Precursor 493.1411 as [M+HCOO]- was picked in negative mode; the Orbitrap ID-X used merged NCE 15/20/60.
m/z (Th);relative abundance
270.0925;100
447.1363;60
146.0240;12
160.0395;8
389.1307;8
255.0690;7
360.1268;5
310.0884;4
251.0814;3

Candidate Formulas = C17H22F6N2O5 (-0.9 ppm), C25H21FN2O5 (-1.2 ppm), C19H29ClN2O6S (-1.3 ppm), C19H32Cl2F2O3S (+2.6 ppm), C15H27F6O6P (-4.6 ppm); 134 CHNOPSFCl formulas within 5 ppm
Formula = C25H21FN2O5
Precursor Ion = C26H22FN2O7-
Fragments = 447.1363 C25H20FN2O5-; 389.1307 C23H18FN2O3-; 310.0884 C18H13FNO3-
Smiles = c1cc(CN2CCc3c(OCC(=O)Nc4ccc5c(c4)OCO5)cccc3C2=O)ccc1F
